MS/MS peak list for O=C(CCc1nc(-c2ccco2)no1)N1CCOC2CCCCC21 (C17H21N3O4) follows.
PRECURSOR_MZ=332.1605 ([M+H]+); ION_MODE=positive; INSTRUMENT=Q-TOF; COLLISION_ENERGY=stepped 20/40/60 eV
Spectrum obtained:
Product m/z:
81.0705 82.0293 93.0453 98.0604 107.0607 120.0450 121.0420 126.0554 135.0557 142.1230 163.0507 191.0458 224.1285 234.0874 332.1608
Rel. Int.:
3 5 2 9 2 16 5 33 5 18 22 12 100 4 26
annotation:
[C6H9+] [C4H4NO+] [C5H5N2+] [C5H8NO+] [C6H7N2+] [C7H6NO+] [C6H5N2O+] [C6H8NO2+] [C7H7N2O+] [C8H16NO+] [C8H7N2O2+] [C9H7N2O3+] - [C11H12N3O3+] [C17H22N3O4+]
